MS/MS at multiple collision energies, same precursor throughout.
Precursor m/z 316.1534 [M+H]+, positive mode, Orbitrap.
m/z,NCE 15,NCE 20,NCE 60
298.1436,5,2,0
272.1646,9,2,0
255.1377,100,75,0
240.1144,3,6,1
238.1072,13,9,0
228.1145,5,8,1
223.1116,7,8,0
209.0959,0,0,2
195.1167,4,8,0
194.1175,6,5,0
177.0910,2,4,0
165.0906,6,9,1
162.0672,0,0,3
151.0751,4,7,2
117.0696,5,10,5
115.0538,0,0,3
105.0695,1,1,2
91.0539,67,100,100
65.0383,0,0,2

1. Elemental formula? C18H21NO4
2. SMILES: COc1ccc(CCNC(=O)OCc2ccccc2)cc1OC
